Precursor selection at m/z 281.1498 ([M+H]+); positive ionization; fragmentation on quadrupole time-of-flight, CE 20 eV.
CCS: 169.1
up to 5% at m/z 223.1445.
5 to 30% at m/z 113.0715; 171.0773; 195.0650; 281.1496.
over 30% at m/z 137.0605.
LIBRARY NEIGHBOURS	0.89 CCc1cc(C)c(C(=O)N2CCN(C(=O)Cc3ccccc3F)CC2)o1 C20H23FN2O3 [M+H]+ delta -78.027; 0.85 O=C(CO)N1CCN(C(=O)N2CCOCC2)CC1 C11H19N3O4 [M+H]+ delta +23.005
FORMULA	C14H20N2O4
RDBE	6
GROUPS	amide; alcohol; piperazine; furan
SMILES	CCc1oc(C(=O)N2CCN(C(=O)CO)CC2)cc1C
NAME	1-[4-(5-ethyl-4-methylfuran-2-carbonyl)piperazin-1-yl]-2-hydroxyethan-1-one
